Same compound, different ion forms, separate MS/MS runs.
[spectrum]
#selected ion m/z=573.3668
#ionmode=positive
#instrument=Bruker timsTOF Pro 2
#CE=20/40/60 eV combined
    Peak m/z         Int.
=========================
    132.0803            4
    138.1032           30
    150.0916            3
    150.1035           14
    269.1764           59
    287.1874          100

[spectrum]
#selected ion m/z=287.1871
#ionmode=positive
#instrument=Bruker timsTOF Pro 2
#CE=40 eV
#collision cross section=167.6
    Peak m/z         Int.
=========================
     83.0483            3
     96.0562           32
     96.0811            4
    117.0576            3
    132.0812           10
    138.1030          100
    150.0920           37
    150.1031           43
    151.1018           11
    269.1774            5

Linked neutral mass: 286.1798 from 573.3668 as [2M+H]+; 286.1798 from 287.1871 as [M+H]+
- Determine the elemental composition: C16H22N4O
- Label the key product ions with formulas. from the [2M+H]+ precursor, 287.1874 C16H23N4O+, 269.1764 C16H21N4+, 150.1035 C8H12N3+, 138.1032 C7H12N3+, 132.0803 C9H10N+
- Any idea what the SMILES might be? Cc1ccc(CO)cc1NCc1nnc2n1CCCCC2
